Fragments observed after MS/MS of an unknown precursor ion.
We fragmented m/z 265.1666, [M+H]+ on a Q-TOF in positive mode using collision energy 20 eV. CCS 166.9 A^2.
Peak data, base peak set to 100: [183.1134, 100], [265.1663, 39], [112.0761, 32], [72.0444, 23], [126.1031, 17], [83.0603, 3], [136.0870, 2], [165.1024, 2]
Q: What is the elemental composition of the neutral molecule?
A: C13H20N4O2
Q: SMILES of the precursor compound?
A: Cc1cnn(CCNC(=O)C2CC(C)CC(=O)N2)c1
Q: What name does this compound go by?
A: (2S,4S)-4-methyl-N-[2-(4-methyl-1H-pyrazol-1-yl)ethyl]-6-oxopiperidine-2-carboxamide
